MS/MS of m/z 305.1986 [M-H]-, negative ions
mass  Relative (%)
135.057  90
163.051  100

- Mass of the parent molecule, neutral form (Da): 306.2056
- Formulas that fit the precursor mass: C16H26N4O2 (+1.0 ppm), C9H26N10S (-1.3 ppm), C14H31N2O3P (-4.4 ppm), C15H31ClN2O2 (-5.0 ppm), C9H23FN10O (+6.0 ppm); 12 CHNOPSFCl formulas within 10 ppm
- Suggest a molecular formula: C16H26N4O2
- Neutral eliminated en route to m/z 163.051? C8H18N2
- List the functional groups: amide; tertiary amine; piperazine; pyrimidine
- Suggested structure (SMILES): Cc1nc(C)c(CC(=O)N2CCN(CC(C)C)CC2)c(=O)[nH]1
- Which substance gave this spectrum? 2,6-dimethyl-5-{2-[4-(2-methylpropyl)piperazin-1-yl]-2-oxoethyl}-3,4-dihydropyrimidin-4-one
- Instrument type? Bruker timsTOF Pro 2
- Which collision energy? 40 eV
- CCS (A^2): 178.5
